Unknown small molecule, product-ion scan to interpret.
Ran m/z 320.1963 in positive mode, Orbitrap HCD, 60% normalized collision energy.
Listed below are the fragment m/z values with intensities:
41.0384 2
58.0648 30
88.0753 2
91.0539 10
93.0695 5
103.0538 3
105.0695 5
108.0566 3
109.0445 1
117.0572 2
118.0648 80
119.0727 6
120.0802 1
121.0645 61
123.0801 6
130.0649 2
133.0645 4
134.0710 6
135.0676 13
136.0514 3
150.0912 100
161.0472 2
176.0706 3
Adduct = [M+H]+
Formula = C17H25N3O3
Smiles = COc1ccccc1C(CNC(=O)NC1CC1)N1CCOCC1
